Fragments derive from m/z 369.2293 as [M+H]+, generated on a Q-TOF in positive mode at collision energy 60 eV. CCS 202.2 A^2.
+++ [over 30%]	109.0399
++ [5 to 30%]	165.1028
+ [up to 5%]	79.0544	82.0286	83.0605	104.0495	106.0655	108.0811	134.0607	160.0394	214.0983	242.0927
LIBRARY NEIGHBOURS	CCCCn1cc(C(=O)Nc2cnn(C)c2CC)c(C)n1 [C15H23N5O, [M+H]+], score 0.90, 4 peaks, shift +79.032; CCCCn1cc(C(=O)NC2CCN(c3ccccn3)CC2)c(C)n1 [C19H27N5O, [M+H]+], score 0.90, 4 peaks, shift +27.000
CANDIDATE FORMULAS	C18H29FN4O3 (-0.9 ppm), C21H28N4O2 (+2.2 ppm), C11H26F2N10O2 (+3.3 ppm), C18H29F5N2 (-8.3 ppm), C9H25F5N10 (+9.9 ppm); 41 CHNOPSFCl formulas within 10 ppm
FORMULA	C21H28N4O2
SMILES	CCC(C)n1ncc(C(=O)Nc2cc(C(=O)NCC3CC3)ccc2C)c1C
